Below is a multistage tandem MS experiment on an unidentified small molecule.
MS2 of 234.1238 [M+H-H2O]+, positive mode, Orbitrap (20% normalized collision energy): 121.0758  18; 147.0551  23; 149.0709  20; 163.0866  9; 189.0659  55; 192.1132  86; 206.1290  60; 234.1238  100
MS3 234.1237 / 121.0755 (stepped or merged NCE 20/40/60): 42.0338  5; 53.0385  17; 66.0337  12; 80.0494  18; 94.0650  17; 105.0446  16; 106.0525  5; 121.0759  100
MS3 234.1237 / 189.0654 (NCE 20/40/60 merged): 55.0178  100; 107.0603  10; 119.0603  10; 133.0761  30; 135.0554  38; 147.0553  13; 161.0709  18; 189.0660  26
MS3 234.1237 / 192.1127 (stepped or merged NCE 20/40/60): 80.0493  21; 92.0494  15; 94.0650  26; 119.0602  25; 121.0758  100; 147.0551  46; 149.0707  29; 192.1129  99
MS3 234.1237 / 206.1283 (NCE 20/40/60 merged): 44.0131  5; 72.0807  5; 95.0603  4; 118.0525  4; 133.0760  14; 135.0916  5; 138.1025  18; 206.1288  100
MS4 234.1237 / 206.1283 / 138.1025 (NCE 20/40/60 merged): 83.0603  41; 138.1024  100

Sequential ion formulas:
C12H16N3O2+, minus C5H7NO2 gives C7H9N2+
C12H16N3O2+, minus C2H7N gives C10H9N2O2+
C12H16N3O2+, minus C2H2O gives C10H14N3O+
C12H16N3O2+, minus CO gives C11H16N3O+, minus C4H4O gives C7H12N3+
Question: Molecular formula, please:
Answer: C12H17N3O3
Question: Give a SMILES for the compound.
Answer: c1(C2C(C(=O)O)CCC(=O)N2CC)cnn(C)c1
Question: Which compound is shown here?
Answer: 1-ethyl-2-(1-methyl-1H-pyrazol-4-yl)-6-oxopiperidine-3-carboxylic acid
